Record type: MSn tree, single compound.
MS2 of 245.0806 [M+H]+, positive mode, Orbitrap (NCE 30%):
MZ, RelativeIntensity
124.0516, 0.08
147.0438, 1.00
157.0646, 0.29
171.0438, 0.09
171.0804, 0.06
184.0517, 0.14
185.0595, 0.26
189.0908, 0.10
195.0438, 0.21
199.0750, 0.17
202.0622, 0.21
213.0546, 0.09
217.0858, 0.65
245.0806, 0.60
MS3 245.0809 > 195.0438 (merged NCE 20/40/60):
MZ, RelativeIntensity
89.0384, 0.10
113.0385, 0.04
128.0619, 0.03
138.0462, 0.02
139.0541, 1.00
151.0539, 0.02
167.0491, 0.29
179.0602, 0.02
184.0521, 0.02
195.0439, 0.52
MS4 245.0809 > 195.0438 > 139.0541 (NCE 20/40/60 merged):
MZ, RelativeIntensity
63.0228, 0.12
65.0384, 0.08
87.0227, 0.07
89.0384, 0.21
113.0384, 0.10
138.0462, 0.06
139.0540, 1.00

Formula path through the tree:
C14H13O4+ -(CH6O2)-> C13H7O2+ -(C2O2)-> C11H7+
1. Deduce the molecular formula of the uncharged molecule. C14H12O4
2. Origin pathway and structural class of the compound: Shikimates and Phenylpropanoids / Styrylpyrones
3. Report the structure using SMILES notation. Oc1ccc(C=Cc2cc(OC)cc(=O)o2)cc1
4. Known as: 6-[2-(4-Hydroxyphenyl)ethenyl]-4-methoxypyran-2-one
5. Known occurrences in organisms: Alpinia roxburghii, Alpinia blepharocalyx
